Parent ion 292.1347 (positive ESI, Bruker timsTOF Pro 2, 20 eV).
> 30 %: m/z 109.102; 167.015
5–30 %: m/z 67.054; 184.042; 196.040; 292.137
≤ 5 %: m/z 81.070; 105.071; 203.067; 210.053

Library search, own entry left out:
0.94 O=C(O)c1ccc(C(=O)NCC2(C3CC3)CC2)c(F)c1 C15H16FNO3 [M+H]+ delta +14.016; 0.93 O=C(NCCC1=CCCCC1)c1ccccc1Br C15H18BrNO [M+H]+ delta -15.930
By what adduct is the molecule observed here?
[M+H-CH3OH]+
What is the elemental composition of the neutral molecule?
C17H22FNO4
Resolved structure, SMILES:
CCCC1(COC)CCCN1C(=O)c1ccc(C(=O)O)cc1F
